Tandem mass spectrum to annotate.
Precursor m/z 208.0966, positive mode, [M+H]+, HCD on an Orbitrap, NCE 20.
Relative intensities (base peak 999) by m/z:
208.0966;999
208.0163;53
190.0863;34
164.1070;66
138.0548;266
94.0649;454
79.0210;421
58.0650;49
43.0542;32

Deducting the [M+H]+ adduct from the precursor gives 208.0966 - 1.0073 = 207.0893 Da.
Accurate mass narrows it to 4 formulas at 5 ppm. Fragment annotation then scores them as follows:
C9H15F2NS 0.0 ppm, 41%
C11H13NO3 -1.1 ppm, 68%
C6H14ClN5O +3.1 ppm, 6%
Peak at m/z 138.0548: consistent with C7H8NO2+ from C11H13NO3, impossible for C9H15F2NS.
C11H13NO3 accounts for the largest share of fragment intensity and is selected (-1.1 ppm, RDBE 6).
Going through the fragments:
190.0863 C11H12NO2+, loss of water (H2O)
164.1070 C10H14NO+, loss of carbon dioxide (CO2)
138.0548 C7H8NO2+, loss of C4H6O
94.0649 C6H8N+, loss of C5H6O3
58.0650 C3H8N+, loss of C8H6O3
43.0542 C3H7+, loss of C8H7NO3
Each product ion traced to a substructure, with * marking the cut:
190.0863 *C(=O)c1ccc(NC(=O)C(C)C)cc1
164.1070 *c1ccc(NC(=O)C(C)C)cc1
138.0548 *Nc1ccc(C(=O)O)cc1
94.0649 *Nc1ccc(*)cc1
This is 4-(isobutyrylamino)benzoic acid (C11H13NO3): CC(C)C(=O)Nc1ccc(C(=O)O)cc1
